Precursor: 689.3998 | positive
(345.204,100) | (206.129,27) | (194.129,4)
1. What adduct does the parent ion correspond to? [2M+H]+
2. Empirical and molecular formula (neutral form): C17H24N6O2
3. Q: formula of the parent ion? C34H49N12O4+
4. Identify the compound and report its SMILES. Cc1[nH]nc(C(=O)NCC2CCC(=O)N(C)C2c2cnn(C)c2)c1C
5. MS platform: Bruker timsTOF Pro 2
6. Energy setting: 20 eV
7. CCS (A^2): 271.2
